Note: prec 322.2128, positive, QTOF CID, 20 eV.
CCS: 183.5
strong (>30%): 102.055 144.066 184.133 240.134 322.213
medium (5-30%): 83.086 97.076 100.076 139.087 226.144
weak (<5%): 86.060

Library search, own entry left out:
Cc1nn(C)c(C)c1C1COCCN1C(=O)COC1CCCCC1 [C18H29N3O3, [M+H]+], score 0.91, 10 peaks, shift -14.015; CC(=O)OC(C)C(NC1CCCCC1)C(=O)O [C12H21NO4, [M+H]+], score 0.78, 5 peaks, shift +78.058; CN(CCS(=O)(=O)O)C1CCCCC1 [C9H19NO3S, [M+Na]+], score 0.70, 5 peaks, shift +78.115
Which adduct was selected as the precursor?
[M+H]+
Calc. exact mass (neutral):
321.2052
Formulas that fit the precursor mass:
C17H27N3O3 (+0.9 ppm), C15H32NO4P (-4.3 ppm), C16H32ClNO3 (-4.8 ppm), C15H24FN7 (-6.8 ppm); 15 CHNOPSFCl formulas within 10 ppm
Anyone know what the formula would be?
C17H27N3O3
Fragment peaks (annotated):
240.134 C11H18N3O3+, 184.133 C10H18NO2+, 144.066 C6H10NO3+, 139.087 C7H11N2O+, 102.055 C4H8NO2+
Any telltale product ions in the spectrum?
100.076 = methylene-morpholinium
Notes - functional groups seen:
amide; morpholine; pyrazole
Translate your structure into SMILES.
Cc1n[nH]c(C)c1C1COCCN1C(=O)COC1CCCCC1
